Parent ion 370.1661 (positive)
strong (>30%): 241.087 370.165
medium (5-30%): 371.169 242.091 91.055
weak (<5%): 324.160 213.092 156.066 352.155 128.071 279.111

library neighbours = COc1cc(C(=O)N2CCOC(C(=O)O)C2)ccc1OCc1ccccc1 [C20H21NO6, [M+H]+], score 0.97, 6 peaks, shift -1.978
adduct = [M+H]+
formula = C21H23NO5
fragments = 324.160 C20H22NO3+, 241.087 C15H13O3+, 91.055 C7H7+
neutral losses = CH2O2 (formic acid (or H2O + CO)) to 324.160
smiles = COc1cc(C(=O)N2CCC(C)(C(=O)O)C2)ccc1OCc1ccccc1
name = 1-[4-(benzyloxy)-3-methoxybenzoyl]-3-methylpyrrolidine-3-carboxylic acid
instrument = Bruker timsTOF Pro 2
collision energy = 20 eV
ccs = 195.2
